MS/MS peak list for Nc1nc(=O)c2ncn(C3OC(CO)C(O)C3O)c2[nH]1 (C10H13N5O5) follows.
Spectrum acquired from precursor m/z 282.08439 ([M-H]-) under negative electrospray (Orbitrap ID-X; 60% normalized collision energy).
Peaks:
107.03575; 16
108.01981; 32
126.03044; 41
133.01515; 100
150.04173; 41
